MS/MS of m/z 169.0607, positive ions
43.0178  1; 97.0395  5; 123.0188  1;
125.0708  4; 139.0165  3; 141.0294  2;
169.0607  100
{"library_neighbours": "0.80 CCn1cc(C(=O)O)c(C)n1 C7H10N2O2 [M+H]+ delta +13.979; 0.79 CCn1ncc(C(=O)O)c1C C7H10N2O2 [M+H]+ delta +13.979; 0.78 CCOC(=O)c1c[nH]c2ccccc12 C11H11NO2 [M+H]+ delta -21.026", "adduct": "[M+H]+", "neutral_mass": "168.0535", "candidate_formulas": "C7H8N2O3 (-0.4 ppm), C5H10F2N2S (+0.9 ppm)", "formula": "C7H8N2O3", "groups": "carboxylic acid; pyrazole", "name": "6,7-DIHYDRO-5H-PYRAZOLO[5,1-B][1,3]OXAZINE-3-CARBOXYLIC ACID", "smiles": "O=C(O)c1cnn2c1OCCC2", "instrument": "Orbitrap ID-X", "collision_energy": "NCE 15"}
